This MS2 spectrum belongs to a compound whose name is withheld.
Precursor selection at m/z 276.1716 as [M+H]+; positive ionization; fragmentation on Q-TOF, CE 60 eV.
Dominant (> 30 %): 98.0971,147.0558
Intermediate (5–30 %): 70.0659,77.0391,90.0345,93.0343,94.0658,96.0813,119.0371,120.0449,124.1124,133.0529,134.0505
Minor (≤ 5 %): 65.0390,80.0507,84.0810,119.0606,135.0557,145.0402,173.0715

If [M+H]+ is correct, the neutral compound is 276.1716 - 1.0073 = 275.1643 Da.
My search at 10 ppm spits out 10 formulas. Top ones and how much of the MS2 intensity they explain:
C15H21N3O2 +3.4 ppm, 97%
C10H22ClN7 +6.5 ppm, 87%
C8H18FN9O +9.0 ppm, 72%
Fragments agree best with C15H21N3O2, which has 7 rings plus double bonds and a +3.4 ppm error.
So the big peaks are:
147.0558 C8H7N2O+, loss of C7H15NO
124.1124 C8H14N+, loss of C7H8N2O2
98.0971 C6H12N+, loss of C9H10N2O2
96.0813 C6H10N+, loss of C9H12N2O2
77.0391 C6H5+, loss of C9H17N3O2; phenyl
Correct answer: OC(CNc1nc2ccccc2o1)CN1CCCCC1 with formula C15H21N3O2
